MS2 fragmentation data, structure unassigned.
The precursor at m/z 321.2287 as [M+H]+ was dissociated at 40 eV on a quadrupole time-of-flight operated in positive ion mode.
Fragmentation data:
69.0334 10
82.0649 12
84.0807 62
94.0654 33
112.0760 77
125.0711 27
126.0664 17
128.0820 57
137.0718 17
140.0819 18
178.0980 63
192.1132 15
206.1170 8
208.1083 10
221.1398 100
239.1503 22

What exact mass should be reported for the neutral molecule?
320.2212
Annotated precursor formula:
C17H29N4O2+
Label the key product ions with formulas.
239.1503 C11H19N4O2+; 221.1398 C11H17N4O+; 178.0980 C9H12N3O+; 128.0820 C5H10N3O+; 125.0711 C6H9N2O+; 112.0760 C6H10NO+; 94.0654 C6H8N+; 84.0807 C5H10N+
Neutral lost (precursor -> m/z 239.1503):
C6H10
Proposed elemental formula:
C17H28N4O2
Which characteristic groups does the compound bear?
amide; tertiary amine; pyrrolidine; pyrazole
Annotation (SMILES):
Cc1c(NC(=O)C2CCN(C)C2)c(=O)n(C2CCCCC2)n1C
